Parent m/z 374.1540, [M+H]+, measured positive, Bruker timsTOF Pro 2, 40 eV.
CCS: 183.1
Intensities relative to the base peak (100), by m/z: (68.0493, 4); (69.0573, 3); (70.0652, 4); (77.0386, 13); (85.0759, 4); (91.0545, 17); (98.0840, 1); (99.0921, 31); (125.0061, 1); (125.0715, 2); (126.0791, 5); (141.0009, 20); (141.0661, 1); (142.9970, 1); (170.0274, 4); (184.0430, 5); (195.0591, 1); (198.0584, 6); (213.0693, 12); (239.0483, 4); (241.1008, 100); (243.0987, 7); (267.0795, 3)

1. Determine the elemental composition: C19H23N3O3S
2. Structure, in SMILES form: O=C(NCc1ccccc1)N1CCCN(S(=O)(=O)c2ccccc2)CC1
